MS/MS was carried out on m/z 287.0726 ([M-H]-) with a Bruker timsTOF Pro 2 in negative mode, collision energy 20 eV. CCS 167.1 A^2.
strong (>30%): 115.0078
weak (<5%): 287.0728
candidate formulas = C12H12N6OS (+1.9 ppm), C9H13FN6O2S (-2.1 ppm), C9H10F6N4 (-3.8 ppm); 49 CHNOPSFCl formulas within 10 ppm
formula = C12H12N6OS
precursor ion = C12H11N6OS-
fragments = 115.0078 C2H3N4S-
smiles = Cn1nnnc1SCCC(=O)Nc1ccccc1C#N
